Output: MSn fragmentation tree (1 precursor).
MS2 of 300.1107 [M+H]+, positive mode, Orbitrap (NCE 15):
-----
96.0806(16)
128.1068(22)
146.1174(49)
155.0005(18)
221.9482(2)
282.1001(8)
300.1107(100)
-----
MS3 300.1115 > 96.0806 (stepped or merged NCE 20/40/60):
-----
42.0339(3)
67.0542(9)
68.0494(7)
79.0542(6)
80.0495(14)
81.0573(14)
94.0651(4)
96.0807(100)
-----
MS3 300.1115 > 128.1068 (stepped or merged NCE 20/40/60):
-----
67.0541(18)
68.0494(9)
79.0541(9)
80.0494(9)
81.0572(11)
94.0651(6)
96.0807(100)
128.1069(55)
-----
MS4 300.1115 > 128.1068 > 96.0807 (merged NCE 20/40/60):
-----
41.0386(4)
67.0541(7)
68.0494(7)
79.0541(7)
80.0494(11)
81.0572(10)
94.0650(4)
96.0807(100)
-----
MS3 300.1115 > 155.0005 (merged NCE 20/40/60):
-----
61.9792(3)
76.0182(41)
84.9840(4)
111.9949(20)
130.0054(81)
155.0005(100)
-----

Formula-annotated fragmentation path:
C13H19ClN3O3+ -(C7H9ClN2O3)-> C6H10N+
C13H19ClN3O3+ -(C6H5ClN2O2)-> C7H14NO+ -(CH4O)-> C6H10N+
C13H19ClN3O3+ -(C7H15NO2)-> C6H4ClN2O+
What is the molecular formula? C13H18ClN3O3. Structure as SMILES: COCC1(O)CCN(C(=O)Nc2ccc(Cl)cn2)CC1.
